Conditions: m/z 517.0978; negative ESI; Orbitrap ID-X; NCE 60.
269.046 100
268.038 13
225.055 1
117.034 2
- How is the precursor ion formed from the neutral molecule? [M-H]-
- Elemental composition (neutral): C24H22O13
- Ion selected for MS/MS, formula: C24H21O13-
- Chemical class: Phenylpropanoids and polyketides / Flavonoids
- Structure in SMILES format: O=C(CC(=O)O)OCC1OC(Oc2cc(O)c3c(=O)cc(-c4ccc(O)cc4)oc3c2)C(O)C(O)C1O
- Identify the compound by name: 6''-Malonylcosmosiin
